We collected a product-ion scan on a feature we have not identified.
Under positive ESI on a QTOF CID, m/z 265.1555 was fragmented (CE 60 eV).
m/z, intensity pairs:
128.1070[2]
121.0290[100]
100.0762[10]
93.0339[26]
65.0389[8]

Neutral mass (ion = [M+H]+): 265.1555 - 1.0073 = 264.1482 Da.
Within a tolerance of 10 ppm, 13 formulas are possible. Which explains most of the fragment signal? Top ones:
C7H20N8OS +0.5 ppm, 82%
C14H20N2O3 +3.1 ppm, 100%
C12H17FN6 -6.2 ppm, 32%
C9H21ClN6O +6.4 ppm, 76%
C8H21N6O2P +7.1 ppm, 14%
Formula C14H20N2O3 matches the most product ion signal (+3.1 ppm, 6 rings plus double bonds).
How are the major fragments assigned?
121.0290 C7H5O2+, loss of C7H16N2O
100.0762 C5H10NO+, loss of C9H11NO2; methylene-morpholinium
93.0339 C6H5O+, loss of C8H16N2O2
65.0389 C5H5+, loss of C9H16N2O3
Proposed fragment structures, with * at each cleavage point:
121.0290 *C(=O)c1ccccc1O
100.0762 *CN1CCOCC1
93.0339 *c1ccccc1O
Compound: O=C(NCCCN1CCOCC1)c1ccccc1O; Formula: C14H20N2O3
